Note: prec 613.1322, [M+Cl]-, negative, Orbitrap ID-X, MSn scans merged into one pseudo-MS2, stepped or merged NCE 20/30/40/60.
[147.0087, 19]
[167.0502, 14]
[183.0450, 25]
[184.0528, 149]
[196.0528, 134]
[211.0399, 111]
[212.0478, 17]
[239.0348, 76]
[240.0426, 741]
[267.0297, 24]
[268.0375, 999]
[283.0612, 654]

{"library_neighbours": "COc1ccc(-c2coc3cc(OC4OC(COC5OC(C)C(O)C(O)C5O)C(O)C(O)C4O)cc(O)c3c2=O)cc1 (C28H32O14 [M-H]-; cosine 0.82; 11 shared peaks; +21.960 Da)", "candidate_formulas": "C27H30O14 (-1.3 ppm), C27H24ClF5N6O (+1.3 ppm), C38H21F3N2O (+3.8 ppm); 398 CHNOPSFCl formulas within 5 ppm", "formula": "C27H30O14", "precursor_ion": "C27H30ClO14-", "fragments": "283.0612 C16H11O5-, 268.0375 C15H8O5-, 240.0426 C14H8O4-", "rdbe": "13", "name": "6''-O-xylosyl-glycitin", "smiles": "COc1cc2c(=O)c(-c3ccc(O)cc3)coc2cc1OC1OC(COC2OCC(O)C(O)C2O)C(O)C(O)C1O"}
